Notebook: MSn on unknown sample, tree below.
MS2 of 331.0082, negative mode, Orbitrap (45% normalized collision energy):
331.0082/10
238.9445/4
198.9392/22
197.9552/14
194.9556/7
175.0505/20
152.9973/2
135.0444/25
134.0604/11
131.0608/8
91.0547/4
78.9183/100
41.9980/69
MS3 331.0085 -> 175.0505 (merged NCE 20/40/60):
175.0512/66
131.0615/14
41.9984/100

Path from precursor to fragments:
C15H12BrN2O2- -(C6H5Br)-> C9H7N2O2-
State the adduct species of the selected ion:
[M-H]-
Formula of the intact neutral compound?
C15H13BrN2O2
Give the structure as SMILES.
Cc1cccc(C(=O)NNC(=O)c2cccc(Br)c2)c1
